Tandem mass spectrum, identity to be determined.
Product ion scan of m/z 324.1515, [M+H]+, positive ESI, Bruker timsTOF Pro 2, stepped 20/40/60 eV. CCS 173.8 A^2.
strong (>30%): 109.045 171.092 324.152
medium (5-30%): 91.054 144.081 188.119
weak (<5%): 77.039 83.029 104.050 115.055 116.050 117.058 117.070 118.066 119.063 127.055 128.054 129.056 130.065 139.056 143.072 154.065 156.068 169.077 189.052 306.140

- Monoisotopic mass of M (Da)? 323.1434
- What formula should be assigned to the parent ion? C19H19FN3O+
- Determine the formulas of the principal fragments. 171.092 C11H11N2+, 109.045 C7H6F+, 91.054 C7H7+
- Fragment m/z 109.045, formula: C7H6F+
- Neutral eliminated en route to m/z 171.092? C8H8FNO
- Diagnostic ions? 109.045 = fluorobenzyl, 91.054 = benzyl/tropylium, 77.039 = phenyl
- Write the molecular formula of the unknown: C19H18FN3O
- Rings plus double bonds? 12
- Groups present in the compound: amide, benzene ring, pyrazole, aryl fluoride
- Annotation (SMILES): O=C(Cc1ccccc1F)NCCc1ccn(-c2ccccc2)n1
